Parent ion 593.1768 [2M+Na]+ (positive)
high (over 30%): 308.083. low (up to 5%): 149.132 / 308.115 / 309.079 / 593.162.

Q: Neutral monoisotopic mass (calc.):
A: 285.0936
Q: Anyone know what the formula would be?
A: C15H15N3OS
Q: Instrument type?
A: Bruker timsTOF Pro 2
Q: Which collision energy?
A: stepped 20/40/60 eV
Q: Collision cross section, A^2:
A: 260.2
